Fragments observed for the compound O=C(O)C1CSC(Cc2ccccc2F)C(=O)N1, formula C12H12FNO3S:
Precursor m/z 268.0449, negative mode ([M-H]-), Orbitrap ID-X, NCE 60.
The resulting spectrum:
40.019 (3), 41.998 (45), 56.980 (4), 72.975 (27), 94.029 (3), 95.030 (44), 115.009 (25), 115.055 (4), 116.050 (3), 117.034 (9), 121.045 (6), 133.011 (100), 135.027 (55), 139.019 (3), 142.065 (3), 144.045 (21)
